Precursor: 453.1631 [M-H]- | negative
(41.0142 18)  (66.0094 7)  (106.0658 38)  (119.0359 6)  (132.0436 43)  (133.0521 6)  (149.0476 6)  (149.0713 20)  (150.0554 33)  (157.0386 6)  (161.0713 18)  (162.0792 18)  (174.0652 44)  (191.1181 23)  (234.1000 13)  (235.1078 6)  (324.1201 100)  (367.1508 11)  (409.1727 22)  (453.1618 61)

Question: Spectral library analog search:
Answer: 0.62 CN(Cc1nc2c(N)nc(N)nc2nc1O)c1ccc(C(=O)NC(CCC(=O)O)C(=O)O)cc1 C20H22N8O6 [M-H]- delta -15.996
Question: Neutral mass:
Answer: 454.1713
Question: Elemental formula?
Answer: C20H22N8O5
Question: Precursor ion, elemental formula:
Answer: C20H21N8O5-
Question: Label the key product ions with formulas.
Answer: 409.1727 C19H21N8O3-, 235.1078 C12H15N2O3-, 191.1181 C11H15N2O-, 161.0713 C9H9N2O-, 150.0554 C8H8NO2-, 149.0713 C8H9N2O-, 106.0658 C7H8N-
Question: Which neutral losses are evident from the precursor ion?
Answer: CO2 (carbon dioxide) to 409.1727
Question: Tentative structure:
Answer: OC(=O)C(CCC(=O)O)NC(=O)c1ccc(N(C)Cc2cnc3nc(N)nc(N)c3n2)cc1
Question: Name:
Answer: methotrexate
Question: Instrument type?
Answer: Orbitrap ID-X, MSn scans merged into one pseudo-MS2
Question: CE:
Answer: NCE 20/30/40/60 merged
